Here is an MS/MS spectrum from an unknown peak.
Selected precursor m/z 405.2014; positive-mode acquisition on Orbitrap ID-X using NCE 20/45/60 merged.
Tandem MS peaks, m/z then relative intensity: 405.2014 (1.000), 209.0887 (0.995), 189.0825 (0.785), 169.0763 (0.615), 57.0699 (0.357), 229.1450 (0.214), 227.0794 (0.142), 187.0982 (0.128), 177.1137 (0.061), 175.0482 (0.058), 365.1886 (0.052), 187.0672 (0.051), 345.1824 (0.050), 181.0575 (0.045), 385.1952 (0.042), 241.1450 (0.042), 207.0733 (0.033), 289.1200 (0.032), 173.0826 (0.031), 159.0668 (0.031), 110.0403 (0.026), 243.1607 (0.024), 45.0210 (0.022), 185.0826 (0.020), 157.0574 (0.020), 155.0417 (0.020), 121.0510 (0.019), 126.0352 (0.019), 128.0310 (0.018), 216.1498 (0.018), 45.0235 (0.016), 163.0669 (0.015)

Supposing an [M+H]+ ion, M works out to 405.2014 - 1.0073 = 404.1941 Da.
5 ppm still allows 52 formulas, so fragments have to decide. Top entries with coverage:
C20H23F3N6 +1.2 ppm, 95%
C17H24F4N6O -1.6 ppm, 78%
C22H29FN2O2S +1.8 ppm, 73%
C20H23F3N6 is favoured by the fragmentation data (+1.2 ppm; RDBE 11).
Fragments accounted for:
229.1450 C13H17N4+, loss of C7H7F3N2
227.0794 C11H10F3N2+, loss of C9H14N4
209.0887 C11H11F2N2+, loss of C9H13FN4
189.0825 C11H10FN2+, loss of C9H14F2N4
57.0699 C4H9+, loss of C16H15F3N6; butyl cation
Cleavage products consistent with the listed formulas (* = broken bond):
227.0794 *C1CCN(c2ncccc2C(F)(F)F)CC1
57.0699 *C(C)(C)C
Identified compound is 2-(4-{6-tert-butyl-[1,2,4]triazolo[4,3-b]pyridazin-3-yl}piperidin-1-yl)-3-(trifluoromethyl)pyridine; C20H23F3N6; CC(C)(C)c1ccc2nnc(C3CCN(c4ncccc4C(F)(F)F)CC3)n2n1
